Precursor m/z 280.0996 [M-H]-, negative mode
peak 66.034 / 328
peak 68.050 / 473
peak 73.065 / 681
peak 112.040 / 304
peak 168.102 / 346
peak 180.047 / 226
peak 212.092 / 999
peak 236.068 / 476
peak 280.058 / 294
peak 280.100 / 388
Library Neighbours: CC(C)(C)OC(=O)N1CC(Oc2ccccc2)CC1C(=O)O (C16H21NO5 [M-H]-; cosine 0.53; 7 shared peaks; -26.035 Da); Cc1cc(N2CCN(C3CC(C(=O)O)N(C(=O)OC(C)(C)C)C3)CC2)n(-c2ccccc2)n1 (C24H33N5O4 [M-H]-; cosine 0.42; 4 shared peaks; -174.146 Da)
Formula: C11H17F2NO5
Precursor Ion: C11H16F2NO5-
Smiles: CC(C)(C)OC(=O)N1CC(OC(F)F)CC1C(=O)O
Instrument: Orbitrap ID-X
Collision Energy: NCE 30
